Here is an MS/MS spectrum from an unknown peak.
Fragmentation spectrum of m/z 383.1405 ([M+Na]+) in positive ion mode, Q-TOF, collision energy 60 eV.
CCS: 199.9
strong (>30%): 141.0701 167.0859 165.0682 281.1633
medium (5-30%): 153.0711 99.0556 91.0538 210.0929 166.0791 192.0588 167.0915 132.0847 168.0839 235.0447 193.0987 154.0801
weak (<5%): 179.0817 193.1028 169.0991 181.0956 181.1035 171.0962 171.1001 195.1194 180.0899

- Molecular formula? C19H24N2O3S
- Translate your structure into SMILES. CS(=O)(=O)CCNC(=O)N1CCC(c2cccc3ccccc23)CC1
- Identity: N-(2-methanesulfonylethyl)-4-(naphthalen-1-yl)piperidine-1-carboxamide
